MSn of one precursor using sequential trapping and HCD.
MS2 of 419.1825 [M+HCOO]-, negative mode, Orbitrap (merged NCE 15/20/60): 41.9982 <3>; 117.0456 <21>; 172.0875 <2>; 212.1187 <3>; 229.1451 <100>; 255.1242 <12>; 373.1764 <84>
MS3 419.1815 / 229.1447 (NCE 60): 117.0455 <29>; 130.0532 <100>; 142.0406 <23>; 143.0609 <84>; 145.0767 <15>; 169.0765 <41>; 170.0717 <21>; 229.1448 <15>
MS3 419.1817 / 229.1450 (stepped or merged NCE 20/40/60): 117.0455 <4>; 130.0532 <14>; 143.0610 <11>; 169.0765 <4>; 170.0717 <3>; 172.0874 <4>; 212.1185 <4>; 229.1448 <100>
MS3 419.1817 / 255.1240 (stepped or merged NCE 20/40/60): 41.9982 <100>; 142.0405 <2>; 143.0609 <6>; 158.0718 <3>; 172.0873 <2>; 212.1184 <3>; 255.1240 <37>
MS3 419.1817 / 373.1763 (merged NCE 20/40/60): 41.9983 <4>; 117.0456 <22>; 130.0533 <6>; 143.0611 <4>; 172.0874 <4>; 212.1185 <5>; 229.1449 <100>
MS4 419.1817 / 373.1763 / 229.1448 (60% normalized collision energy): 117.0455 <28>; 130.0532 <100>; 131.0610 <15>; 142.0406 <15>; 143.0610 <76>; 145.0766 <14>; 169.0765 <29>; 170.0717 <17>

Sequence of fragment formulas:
C22H23N6O3-, minus C9H6N2O3 gives C13H17N4-
C22H23N6O3-, minus C9H6N2O3 gives C13H17N4-
C22H23N6O3-, minus C8H8N2O2 gives C14H15N4O-
C22H23N6O3-, minus CH2O2 gives C21H21N6O-, minus C8H4N2O gives C13H17N4-
{"formula": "C21H22N6O", "smiles": "CN1CCC(NC(=O)Nc2ccc(C#N)cc2)CC1c1nc2ccccc2[nH]1", "name": "Glasdegib"}
